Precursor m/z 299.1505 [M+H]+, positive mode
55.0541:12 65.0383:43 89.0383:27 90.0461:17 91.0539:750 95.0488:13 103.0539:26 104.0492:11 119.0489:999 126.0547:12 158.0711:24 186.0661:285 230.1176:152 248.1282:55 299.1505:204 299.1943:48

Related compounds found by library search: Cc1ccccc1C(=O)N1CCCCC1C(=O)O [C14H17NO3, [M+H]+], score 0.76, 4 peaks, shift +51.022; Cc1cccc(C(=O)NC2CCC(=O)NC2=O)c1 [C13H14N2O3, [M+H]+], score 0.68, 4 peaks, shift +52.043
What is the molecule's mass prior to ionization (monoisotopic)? 298.1430
What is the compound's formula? C16H18N4O2
PRECURSOR_FORMULA: C16H19N4O2+
Any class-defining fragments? 91.0539 = benzyl/tropylium
Identify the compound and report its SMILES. O=C(c1cccc(Cn2ccnn2)c1)N1CC2COCC2C1
Instrument: Orbitrap ID-X
CE: stepped or merged NCE 20/30/60
